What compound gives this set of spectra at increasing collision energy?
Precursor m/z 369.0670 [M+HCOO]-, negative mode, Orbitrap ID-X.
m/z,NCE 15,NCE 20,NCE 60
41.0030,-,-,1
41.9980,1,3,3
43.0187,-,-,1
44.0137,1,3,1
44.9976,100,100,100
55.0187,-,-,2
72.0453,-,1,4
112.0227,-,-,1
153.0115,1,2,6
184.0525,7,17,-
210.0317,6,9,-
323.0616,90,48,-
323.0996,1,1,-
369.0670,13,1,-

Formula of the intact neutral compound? C15H17ClN2O2S
Resolved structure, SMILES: C(=O)(NCCC(O)c1cccc(Cl)c1)NCc1cccs1
